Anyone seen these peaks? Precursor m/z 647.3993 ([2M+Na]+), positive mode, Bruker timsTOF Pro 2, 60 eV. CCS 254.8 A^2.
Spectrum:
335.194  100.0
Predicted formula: C16H28N2O4
